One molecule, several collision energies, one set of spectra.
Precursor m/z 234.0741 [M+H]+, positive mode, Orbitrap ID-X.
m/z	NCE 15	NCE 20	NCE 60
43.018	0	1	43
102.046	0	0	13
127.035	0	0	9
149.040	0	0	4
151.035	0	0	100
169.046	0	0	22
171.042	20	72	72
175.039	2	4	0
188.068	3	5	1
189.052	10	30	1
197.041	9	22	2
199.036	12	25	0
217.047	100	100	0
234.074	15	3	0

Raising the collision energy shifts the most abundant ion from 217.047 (C10H8F3O2+) to 151.035 (C9H5F2+).
{"fragments": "217.047 C10H8F3O2+, 199.036 C10H6F3O+, 197.041 C10H7F2O2+, 189.052 C9H8F3O+, 171.042 C9H6F3+, 169.046 C9H7F2O+, 151.035 C9H5F2+, 102.046 C8H6+", "formula": "C10H10F3NO2", "smiles": "CC(N)(C(=O)O)c1cccc(C(F)(F)F)c1"}
